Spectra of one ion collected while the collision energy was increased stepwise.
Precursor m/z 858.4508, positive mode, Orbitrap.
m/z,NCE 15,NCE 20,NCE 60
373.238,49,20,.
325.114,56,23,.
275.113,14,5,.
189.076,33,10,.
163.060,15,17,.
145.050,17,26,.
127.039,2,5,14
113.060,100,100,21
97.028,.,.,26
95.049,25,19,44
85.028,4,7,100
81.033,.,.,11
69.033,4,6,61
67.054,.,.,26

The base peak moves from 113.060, C6H9O2+, at the lowest energy to 85.028, C4H5O2+, at the highest.
1. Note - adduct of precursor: [M+NH4]+
2. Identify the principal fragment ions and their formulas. 373.238 C23H33O4+; 325.114 C12H21O10+; 275.113 C12H19O7+; 189.076 C8H13O5+; 163.060 C6H11O5+; 145.050 C6H9O4+; 127.039 C6H7O3+; 113.060 C6H9O2+
3. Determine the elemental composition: C42H64O17
4. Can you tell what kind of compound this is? Steroidal glycosides
5. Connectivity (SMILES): COC1CC(OC2CCC3(C)C(=CCC4C3CCC3(C)C(C5=CC(=O)OC5)CCC43O)C2)OC(C)C1OC1OC(COC2OC(CO)C(O)C(O)C2O)C(O)C(O)C1O
